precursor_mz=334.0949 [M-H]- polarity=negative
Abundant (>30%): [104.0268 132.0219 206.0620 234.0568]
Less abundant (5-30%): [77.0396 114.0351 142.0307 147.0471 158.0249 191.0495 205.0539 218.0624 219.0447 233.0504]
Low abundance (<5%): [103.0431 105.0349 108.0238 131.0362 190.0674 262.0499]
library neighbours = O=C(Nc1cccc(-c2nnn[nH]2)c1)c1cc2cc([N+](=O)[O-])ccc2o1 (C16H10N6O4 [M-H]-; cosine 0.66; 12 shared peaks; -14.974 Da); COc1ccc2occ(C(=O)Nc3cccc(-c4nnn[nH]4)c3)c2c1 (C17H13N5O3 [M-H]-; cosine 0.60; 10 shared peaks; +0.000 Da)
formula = C17H13N5O3
precursor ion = C17H12N5O3-
groups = amide; methoxy; benzene ring; furan
smiles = COc1cccc2cc(C(=O)Nc3cccc(-c4nnn[nH]4)c3)oc12
instrument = Bruker timsTOF Pro 2
collision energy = 60 eV
ccs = 187.6
